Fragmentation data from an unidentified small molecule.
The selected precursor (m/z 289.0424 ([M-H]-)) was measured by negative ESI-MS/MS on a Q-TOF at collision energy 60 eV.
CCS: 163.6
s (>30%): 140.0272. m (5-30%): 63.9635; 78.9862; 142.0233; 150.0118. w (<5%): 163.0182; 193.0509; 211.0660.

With [M-H]- as the ion type, we get M = 289.0424 + 1.0073 = 290.0497.
Taking C11H15ClN2O3S from the 60 candidates at 10 ppm (+1.7 ppm error, RDBE 5).
Fragments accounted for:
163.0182 C4H7N2O3S-, loss of C7H7Cl
150.0118 C8H5ClN-, loss of C3H9NO3S
140.0272 C7H7ClN-, loss of C4H7NO3S
78.9862 CH3O2S-, loss of C10H11ClN2O
63.9635 O2S-, loss of C11H14ClN2O
The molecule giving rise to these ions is Cc1cc(Cl)ccc1NC(=O)CN(C)S(C)(=O)=O (C11H15ClN2O3S).
